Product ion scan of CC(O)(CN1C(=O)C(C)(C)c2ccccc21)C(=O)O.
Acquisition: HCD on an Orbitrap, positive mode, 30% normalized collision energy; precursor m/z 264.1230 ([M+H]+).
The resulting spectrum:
over 30%:
218.117, 172.112
5 to 30%:
190.123
up to 5%:
200.107, 157.088, 174.091
